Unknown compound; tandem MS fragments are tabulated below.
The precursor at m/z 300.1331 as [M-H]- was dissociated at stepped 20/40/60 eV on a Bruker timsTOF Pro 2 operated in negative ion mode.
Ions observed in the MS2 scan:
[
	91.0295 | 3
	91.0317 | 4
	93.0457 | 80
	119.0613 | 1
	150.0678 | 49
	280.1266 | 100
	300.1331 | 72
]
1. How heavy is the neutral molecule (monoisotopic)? 301.1402
2. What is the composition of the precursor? C14H17F3N3O-
3. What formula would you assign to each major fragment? 280.1266 C14H16F2N3O-, 150.0678 C7H8N3O-, 93.0457 C5H5N2-
4. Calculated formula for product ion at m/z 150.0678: C7H8N3O-
5. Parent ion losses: FH (hydrogen fluoride) to 280.1266
6. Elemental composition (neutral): C14H18F3N3O
7. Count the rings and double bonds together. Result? 6
8. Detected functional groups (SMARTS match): amide, pyridine, trifluoromethyl
9. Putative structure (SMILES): CNC(=O)c1cccnc1NC1CCCC(C(F)(F)F)C1
